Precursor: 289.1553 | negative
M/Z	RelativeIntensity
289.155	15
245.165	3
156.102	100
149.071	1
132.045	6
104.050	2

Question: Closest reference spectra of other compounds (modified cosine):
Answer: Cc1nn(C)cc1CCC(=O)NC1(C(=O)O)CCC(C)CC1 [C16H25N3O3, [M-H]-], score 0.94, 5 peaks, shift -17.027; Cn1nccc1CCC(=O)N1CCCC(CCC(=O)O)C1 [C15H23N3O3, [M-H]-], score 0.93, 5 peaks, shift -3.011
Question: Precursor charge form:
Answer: [M-H]-
Question: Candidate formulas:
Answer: C16H22N2O3 (-1.6 ppm), C10H23N6O2P (+1.9 ppm), C9H19FN8O2 (+3.7 ppm), C9H22N8OS (-4.0 ppm); 8 CHNOPSFCl formulas within 5 ppm
Question: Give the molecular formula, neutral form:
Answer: C16H22N2O3
Question: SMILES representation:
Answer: O=C(O)CCC1CCCN(C(=O)CCc2cccnc2)C1
Question: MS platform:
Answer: Orbitrap ID-X
Question: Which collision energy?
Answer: NCE 30%
